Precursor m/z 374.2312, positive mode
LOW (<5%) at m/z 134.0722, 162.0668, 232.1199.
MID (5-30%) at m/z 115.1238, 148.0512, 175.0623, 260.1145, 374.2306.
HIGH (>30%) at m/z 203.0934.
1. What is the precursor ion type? [M+H]+
2. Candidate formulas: C20H30F3NO2 (+2.8 ppm), C18H27N7O2 (+3.5 ppm), C20H36ClNOS (+8.9 ppm), C20H36FNS2 (-9.1 ppm), C16H33F2NO6 (-9.8 ppm); 37 CHNOPSFCl formulas within 10 ppm
3. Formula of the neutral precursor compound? C18H27N7O2
4. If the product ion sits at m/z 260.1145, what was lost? C6H14N2
5. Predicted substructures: amide; tertiary amine; piperazine; pyrazole
6. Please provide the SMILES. CCN1CCN(C(=O)CNC(=O)c2cn(C)nc2-c2cnn(CC)c2)CC1
7. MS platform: Bruker timsTOF Pro 2
8. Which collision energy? stepped 20/40/60 eV
9. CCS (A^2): 186.2
